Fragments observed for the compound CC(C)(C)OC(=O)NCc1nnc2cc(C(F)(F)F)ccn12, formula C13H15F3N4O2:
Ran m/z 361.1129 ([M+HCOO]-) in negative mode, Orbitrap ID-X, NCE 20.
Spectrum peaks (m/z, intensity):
(44.9977) 41 | (186.0282) 6 | (213.0392) 3 | (241.0343) 100
